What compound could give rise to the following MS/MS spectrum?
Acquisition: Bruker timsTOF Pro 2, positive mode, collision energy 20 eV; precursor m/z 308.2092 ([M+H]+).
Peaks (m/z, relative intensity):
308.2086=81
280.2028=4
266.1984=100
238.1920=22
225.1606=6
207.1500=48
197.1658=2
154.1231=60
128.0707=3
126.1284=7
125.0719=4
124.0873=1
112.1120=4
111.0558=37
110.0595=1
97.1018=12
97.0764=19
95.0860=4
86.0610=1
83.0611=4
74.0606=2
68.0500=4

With [M+H]+ as the ion type, we get M = 308.2092 - 1.0073 = 307.2019.
Searched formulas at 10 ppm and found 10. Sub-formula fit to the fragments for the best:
C12H26FN5O3 -0.1 ppm, 73%
C15H25N5O2 +3.6 ppm, 100%
C10H26ClN9 +6.4 ppm, 79%
Fragment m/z 86.0610 (C4H8NO+) is derivable from C15H25N5O2 only; C10H26ClN9 lacks the atoms for it.
Result: C15H25N5O2 explains the most MS/MS signal at +3.6 ppm, RDBE 6.
Identify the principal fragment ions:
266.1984 C13H24N5O+, loss of ketene (C2H2O)
154.1231 C9H16NO+, loss of C6H10N4O
126.1284 C8H16N+, loss of C7H10N4O2
97.1018 C7H13+, loss of C8H13N5O2
95.0860 C7H11+, loss of C8H15N5O2
Cleavage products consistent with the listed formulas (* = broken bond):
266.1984 *N(C)Cc1cn(CC(=O)NC2CCC(C)CC2)nn1
154.1231 *CC(=O)NC1CCC(C)CC1
97.1018 *C1CCC(C)CC1
95.0860 *C1CCC(C)CC1
Output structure CC(=O)N(C)Cc1cn(CC(=O)NC2CCC(C)CC2)nn1, formula C15H25N5O2.
Exact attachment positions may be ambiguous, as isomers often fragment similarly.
